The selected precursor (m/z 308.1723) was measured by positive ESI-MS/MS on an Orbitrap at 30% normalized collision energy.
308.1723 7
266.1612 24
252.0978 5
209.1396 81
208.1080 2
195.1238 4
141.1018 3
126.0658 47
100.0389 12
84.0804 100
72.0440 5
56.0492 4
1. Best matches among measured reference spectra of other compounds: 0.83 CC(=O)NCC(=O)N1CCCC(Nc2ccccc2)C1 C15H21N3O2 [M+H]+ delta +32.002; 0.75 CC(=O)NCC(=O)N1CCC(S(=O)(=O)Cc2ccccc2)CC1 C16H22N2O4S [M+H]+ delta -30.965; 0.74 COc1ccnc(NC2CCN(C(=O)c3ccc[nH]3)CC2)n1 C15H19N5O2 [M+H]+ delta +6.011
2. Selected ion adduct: [M+H]+
3. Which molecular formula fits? C14H21N5O3
4. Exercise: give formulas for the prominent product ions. 266.1612 C12H20N5O2+; 209.1396 C10H17N4O+; 195.1238 C9H15N4O+; 126.0658 C5H8N3O+; 100.0389 C4H6NO2+; 84.0804 C5H10N+; 72.0440 C3H6NO+; 56.0492 C3H6N+
5. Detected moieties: amide, methoxy, piperidine
6. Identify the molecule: N-(2-{4-[(3-METHOXYPYRAZIN-2-YL)AMINO]PIPERIDIN-1-YL}-2-OXOETHYL)ACETAMIDE
7. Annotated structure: COc1nccnc1NC1CCN(C(=O)CNC(C)=O)CC1
